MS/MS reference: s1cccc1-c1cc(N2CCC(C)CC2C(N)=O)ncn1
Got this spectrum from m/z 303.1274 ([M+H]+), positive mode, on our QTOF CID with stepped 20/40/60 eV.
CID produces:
strong (>30%): 303.1280
medium (5-30%): 162.0258 189.0484 190.0466 204.0592 216.0600 258.1064 259.1132
